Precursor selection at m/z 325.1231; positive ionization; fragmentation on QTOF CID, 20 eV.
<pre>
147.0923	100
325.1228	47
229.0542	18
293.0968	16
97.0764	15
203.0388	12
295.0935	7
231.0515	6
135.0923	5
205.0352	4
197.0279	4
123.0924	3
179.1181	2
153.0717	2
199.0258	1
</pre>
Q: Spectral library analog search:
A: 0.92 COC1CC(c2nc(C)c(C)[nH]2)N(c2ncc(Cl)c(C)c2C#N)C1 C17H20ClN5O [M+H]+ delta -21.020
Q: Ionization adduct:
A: [M+H]+
Q: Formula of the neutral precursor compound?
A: C15H18ClFN4O
Q: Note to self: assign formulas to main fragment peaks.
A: 293.0968 C14H15ClFN4+; 229.0542 C10H11ClFN2O+; 97.0764 C5H9N2+
Q: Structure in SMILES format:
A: COC1CC(c2nc(C)c(C)[nH]2)N(c2ncc(Cl)cc2F)C1
